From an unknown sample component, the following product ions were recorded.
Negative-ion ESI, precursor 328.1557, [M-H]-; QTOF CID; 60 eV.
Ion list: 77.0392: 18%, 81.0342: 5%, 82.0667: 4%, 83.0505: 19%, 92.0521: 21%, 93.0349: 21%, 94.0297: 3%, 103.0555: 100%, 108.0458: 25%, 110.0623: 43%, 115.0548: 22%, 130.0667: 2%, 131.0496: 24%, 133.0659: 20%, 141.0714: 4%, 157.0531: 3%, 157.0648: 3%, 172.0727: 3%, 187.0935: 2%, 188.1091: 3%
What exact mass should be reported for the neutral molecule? 329.1627. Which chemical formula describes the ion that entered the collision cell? C19H22NO4-. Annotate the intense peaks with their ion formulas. 110.0623 C6H8NO-, 108.0458 C6H6NO-, 103.0555 C8H7-. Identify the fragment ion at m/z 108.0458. C6H6NO-. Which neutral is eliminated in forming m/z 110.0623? C13H14O3. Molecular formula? C19H23NO4. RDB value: 9. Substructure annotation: carboxylic acid; alcohol; tertiary amine; benzene ring; piperidine; furan. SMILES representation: Cc1cc(CN2CCC(c3ccccc3)C(CO)C2)oc1C(=O)O. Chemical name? rac-5-{[(3R,4R)-3-(hydroxymethyl)-4-phenylpiperidin-1-yl]methyl}-3-methylfuran-2-carboxylic acid.
